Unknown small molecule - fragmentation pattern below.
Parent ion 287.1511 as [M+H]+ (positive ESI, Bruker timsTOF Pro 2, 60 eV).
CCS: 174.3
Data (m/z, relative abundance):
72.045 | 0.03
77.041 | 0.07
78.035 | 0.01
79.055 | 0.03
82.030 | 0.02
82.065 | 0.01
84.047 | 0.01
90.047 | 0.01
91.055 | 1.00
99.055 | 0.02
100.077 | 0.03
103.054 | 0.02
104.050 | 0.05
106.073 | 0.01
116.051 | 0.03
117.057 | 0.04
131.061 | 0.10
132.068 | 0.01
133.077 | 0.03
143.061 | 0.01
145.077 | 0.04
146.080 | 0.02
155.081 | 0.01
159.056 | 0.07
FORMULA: C15H18N4O2
SMILES: CCNC(=O)C1CN(c2nc(-c3ccc(C)cc3)no2)C1
